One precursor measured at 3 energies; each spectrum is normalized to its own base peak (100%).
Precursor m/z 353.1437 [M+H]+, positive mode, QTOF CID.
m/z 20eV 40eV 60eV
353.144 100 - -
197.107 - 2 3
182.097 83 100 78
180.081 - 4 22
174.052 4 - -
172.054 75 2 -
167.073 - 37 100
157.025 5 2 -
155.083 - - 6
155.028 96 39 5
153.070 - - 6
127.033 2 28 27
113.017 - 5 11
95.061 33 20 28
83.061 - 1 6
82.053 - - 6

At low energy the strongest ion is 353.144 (C19H21N4OS+), but at high energy 167.073 (C12H9N+) outgrows it.
Formula	C19H20N4OS
Smiles	CC(NC(=O)CSc1nccn1C)c1ccc(-c2ccncc2)cc1
